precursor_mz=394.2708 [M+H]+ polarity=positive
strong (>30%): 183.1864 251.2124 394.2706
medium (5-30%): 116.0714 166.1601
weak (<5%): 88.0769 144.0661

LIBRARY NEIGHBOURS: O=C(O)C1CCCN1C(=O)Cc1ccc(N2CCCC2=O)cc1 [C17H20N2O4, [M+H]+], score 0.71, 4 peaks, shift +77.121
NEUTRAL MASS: 393.2628
CANDIDATE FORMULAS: C14H35N9O2S (+0.2 ppm), C14H32F5N7 (-1.0 ppm), C21H35N3O4 (+2.0 ppm), C19H40FN3S2 (-3.2 ppm), C15H36N7O3P (+4.6 ppm); 29 CHNOPSFCl formulas within 10 ppm
FORMULA: C21H35N3O4
PRECURSOR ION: C21H36N3O4+
FRAGMENTS: 251.2124 C15H27N2O+, 183.1864 C11H23N2+, 166.1601 C11H20N+, 144.0661 C6H10NO3+, 116.0714 C5H10NO2+
SMILES: COCC(=O)NC(C)C(=O)N1CCCC(C2CCN(C(=O)C3CC3)CC2)CC1
INSTRUMENT: Bruker timsTOF Pro 2
COLLISION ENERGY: stepped 20/40/60 eV
CCS: 189.5
